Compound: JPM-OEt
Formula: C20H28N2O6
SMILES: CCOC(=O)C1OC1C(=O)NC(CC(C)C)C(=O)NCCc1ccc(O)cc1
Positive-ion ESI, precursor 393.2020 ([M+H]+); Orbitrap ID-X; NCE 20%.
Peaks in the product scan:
>30%: 121.0648 [C8H9O+] 138.0914 [C8H12NO+] 228.1235 [C11H18NO4+]
5-30%: 86.0964 [C5H12N+] 117.0547 [C5H9O3+] 246.1340 393.2028 [C20H29N2O6+]
<5%: 172.0971 [C8H14NO3+] 273.1454 [C12H21N2O5+]
